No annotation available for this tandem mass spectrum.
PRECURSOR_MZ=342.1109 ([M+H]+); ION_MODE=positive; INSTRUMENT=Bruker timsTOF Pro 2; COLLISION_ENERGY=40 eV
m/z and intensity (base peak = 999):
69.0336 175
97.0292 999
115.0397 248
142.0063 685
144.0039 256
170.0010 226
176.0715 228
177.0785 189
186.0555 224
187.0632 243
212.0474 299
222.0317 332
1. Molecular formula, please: C16H20ClNO5
2. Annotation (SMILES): O=C(Nc1ccc(OCC(C)C)c(Cl)c1)C1(C(=O)O)CCCO1
